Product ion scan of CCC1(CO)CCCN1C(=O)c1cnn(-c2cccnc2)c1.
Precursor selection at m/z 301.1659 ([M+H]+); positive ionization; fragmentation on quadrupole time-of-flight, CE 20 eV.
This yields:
301.1662 513 C16H21N4O2+
283.1563 300 C16H19N4O+
201.0781 61 C10H9N4O+
189.0783 50 C9H9N4O+
172.0514 999 C9H6N3O+
112.1129 183 C7H14N+
95.0865 57 C7H11+
CCS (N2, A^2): 174.5
